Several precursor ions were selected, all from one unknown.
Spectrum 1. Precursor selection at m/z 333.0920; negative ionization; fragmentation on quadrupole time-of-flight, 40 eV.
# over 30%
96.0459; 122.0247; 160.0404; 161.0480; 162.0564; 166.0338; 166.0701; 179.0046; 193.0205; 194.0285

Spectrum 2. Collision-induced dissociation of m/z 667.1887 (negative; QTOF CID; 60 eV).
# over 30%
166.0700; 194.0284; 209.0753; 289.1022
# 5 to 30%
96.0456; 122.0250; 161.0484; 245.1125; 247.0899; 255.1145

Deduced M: 334.0993 from 333.0920 as [M-H]-, 334.0980 from 667.1887 as [2M-H]-.
1. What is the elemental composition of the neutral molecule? C16H18N2O4S
2. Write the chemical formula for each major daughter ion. from the [2M-H]- precursor, 245.1125 C14H17N2S-; 209.0753 C10H13N2OS-; 166.0700 C9H12NS-; 122.0250 C6H4NO2-; 96.0456 C5H6NO-
3. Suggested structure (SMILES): Cc1nc(C2CCCC2)sc1C(=O)NCc1ccc(C(=O)O)o1
